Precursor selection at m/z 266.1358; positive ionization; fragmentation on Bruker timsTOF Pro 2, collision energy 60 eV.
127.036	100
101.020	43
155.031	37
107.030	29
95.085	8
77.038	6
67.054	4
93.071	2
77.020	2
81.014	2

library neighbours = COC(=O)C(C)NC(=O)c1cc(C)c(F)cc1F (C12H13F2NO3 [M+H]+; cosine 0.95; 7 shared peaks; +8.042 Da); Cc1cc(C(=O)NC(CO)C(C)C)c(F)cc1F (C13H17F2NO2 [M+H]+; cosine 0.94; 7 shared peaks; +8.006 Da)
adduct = [M+H-H2O]+
neutral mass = 283.1384
formula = C15H19F2NO2
fragments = 155.031 C8H5F2O+; 127.036 C7H5F2+; 107.030 C7H4F+
diagnostic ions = 77.038 = phenyl
smiles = Cc1cc(C(=O)NC2CCCC2(C)CO)c(F)cc1F
